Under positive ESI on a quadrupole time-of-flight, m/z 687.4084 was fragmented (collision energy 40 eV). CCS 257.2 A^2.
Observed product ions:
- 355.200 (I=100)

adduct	[2M+Na]+
formula	C19H28N2O3
